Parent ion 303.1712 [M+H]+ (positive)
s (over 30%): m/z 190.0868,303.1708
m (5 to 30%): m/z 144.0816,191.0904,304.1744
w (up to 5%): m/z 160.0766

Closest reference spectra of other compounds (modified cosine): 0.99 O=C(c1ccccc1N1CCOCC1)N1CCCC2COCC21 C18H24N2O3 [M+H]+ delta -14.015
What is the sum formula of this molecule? C17H22N2O3
Annotate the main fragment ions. 190.0868 C11H12NO2+; 144.0816 C10H10N+
What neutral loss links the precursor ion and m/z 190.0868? C6H11NO
Report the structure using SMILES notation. O=C(c1ccccc1N1CCOCC1)N1CC(O)C2(CC2)C1
Name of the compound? 5-[2-(morpholin-4-yl)benzoyl]-5-azaspiro[2.4]heptan-7-ol
Instrument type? Bruker timsTOF Pro 2
Energy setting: 20 eV
Collision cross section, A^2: 170.5
